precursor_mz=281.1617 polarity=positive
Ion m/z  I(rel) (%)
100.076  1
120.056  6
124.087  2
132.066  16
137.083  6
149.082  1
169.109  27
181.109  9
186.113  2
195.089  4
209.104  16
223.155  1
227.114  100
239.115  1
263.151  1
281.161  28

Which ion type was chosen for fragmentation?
[M+H]+
Formula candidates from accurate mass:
C13H20N4O3 (+3.2 ppm), C12H25ClN2O3 (-3.4 ppm), C11H17FN8 (-5.7 ppm), C10H24N4O3S (-8.9 ppm), C13H23ClF2N2 (+9.4 ppm); 13 CHNOPSFCl formulas within 10 ppm
Chemical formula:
C13H20N4O3
Give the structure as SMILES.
COC1CC(c2ncn[nH]2)N(C(=O)COCC2CC2)C1
Instrument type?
Bruker timsTOF Pro 2
Energy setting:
20 eV
Collision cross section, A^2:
163.9
